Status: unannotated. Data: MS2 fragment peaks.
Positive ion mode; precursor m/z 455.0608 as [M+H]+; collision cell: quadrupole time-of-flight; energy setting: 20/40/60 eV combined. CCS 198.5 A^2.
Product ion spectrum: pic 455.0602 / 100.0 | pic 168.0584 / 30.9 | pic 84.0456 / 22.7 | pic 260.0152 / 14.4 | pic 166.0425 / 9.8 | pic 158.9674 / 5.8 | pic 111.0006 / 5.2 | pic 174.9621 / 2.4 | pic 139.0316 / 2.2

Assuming [M+H]+, what neutral mass results? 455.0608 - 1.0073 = 454.0535 Da.
Formula: C20H20Cl2N2O4S, +3.2 ppm, RDBE 11 (one of 422 candidates at 10 ppm).
Interpretation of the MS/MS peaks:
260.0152 C10H11ClNO3S+, loss of C10H10ClNO
168.0584 C9H11ClN+, loss of C11H10ClNO4S
166.0425 C9H9ClN+, loss of C11H12ClNO4S
158.9674 C6H4ClOS+, loss of C14H17ClN2O3
84.0456 C4H6NO+, loss of C16H15Cl2NO3S
Each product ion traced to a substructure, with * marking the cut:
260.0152 *C1CN(S(=O)(=O)c2ccccc2Cl)CCO1
168.0584 *N1CCc2ccc(Cl)cc2C1
166.0425 *N1CCc2ccc(Cl)cc2C1
84.0456 *C1CN(*)CCO1
Identity: 7-chloro-2-[4-(2-chlorobenzenesulfonyl)morpholine-2-carbonyl]-1,2,3,4-tetrahydroisoquinoline, C20H20Cl2N2O4S, structure O=C(C1CN(S(=O)(=O)c2ccccc2Cl)CCO1)N1CCc2ccc(Cl)cc2C1.
